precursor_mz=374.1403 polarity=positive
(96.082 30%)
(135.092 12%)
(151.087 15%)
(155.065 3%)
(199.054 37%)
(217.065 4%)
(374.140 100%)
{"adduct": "[M+H]+", "candidate_formulas": "C16H19N7O2S (+2.5 ppm), C15H20F5NO4 (+4.8 ppm), C17H20N5O3P (+7.1 ppm); 93 CHNOPSFCl formulas within 10 ppm", "formula": "C16H19N7O2S", "fragments": "155.065 C7H11N2S+; 135.092 C8H11N2+", "smiles": "c1(Cn2cnc(NS(=O)(=O)c3cn4c(n3)CCCC4C)n2)ccncc1", "instrument": "Bruker timsTOF Pro 2", "collision_energy": "stepped 20/40/60 eV", "ccs": "190.8"}
